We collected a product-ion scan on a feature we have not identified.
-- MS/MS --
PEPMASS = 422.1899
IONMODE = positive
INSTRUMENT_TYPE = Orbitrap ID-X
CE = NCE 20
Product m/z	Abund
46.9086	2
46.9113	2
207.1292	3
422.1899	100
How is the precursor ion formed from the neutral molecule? [M+H]+. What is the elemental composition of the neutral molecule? C21H28FN3O3S. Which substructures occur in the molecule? tertiary amine; aniline nitrogen; sulfonamide; benzene ring; piperazine; aryl fluoride. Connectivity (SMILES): CCCOc1ccc(S(=O)(=O)NCCN2CCN(c3ccc(F)cc3)CC2)cc1.
